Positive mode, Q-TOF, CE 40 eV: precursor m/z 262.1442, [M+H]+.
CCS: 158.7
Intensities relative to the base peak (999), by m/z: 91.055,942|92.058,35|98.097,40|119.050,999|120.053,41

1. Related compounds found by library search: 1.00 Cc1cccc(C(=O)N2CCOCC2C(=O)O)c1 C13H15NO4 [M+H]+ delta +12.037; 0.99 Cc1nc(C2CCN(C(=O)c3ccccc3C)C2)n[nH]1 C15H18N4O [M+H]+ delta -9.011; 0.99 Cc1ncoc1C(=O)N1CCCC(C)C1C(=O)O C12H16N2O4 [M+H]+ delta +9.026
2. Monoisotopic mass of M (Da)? 261.1365
3. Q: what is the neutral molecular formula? C15H19NO3
4. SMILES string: Cc1ccccc1C(=O)NC1(C(=O)O)CCCCC1
